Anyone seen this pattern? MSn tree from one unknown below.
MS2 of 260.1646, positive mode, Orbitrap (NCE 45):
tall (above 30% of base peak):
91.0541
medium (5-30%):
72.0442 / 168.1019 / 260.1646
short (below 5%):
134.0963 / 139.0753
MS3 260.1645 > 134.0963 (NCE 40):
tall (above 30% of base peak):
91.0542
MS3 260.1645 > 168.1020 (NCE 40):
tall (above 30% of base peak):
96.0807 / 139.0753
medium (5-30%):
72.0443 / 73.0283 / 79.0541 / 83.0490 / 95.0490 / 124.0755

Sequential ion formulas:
C16H22NO2+ -(C7H10O2)-> C9H12N+
C16H22NO2+ -(C7H8)-> C9H14NO2+
1. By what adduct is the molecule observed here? [M+H]+
2. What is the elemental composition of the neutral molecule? C16H21NO2
3. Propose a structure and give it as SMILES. c1ccc(CN2CC3CCC(C2)C32OCCO2)cc1
